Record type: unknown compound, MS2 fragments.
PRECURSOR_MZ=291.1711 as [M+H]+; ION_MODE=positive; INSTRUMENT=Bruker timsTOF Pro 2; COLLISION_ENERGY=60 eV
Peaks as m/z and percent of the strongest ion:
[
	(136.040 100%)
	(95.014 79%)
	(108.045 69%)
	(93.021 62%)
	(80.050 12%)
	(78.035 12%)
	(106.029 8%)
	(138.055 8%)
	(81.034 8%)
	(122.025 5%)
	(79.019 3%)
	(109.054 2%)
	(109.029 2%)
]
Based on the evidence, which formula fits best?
C16H22N2O3
Any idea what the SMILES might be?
COc1ccc(C(=O)N2CCC(OCC3CC3)CC2)cn1
